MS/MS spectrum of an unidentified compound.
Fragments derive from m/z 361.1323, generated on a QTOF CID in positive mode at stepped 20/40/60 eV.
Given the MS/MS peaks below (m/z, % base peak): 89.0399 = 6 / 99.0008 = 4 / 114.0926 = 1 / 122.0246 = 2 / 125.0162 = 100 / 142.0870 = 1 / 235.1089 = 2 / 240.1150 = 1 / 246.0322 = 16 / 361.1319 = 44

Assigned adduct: [M+H]+. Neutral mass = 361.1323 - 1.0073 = 360.1250 Da.
Mass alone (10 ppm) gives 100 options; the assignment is C19H21ClN2O3, error +2.6 ppm, RDBE 10.
Key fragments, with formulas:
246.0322 C13H9ClNO2+, loss of C6H13NO
125.0162 C7H6Cl+, loss of C12H16N2O3; chlorobenzyl
89.0399 C7H5+, loss of C12H17ClN2O3
Possible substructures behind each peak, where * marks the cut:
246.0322 *C(=O)c1ccc(=O)n(Cc2ccccc2Cl)c1
125.0162 *Cc1ccccc1Cl
89.0399 *Cc1ccccc1*
Formula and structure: C19H21ClN2O3; CN(CC1CCCO1)C(=O)c1ccc(=O)n(Cc2ccccc2Cl)c1
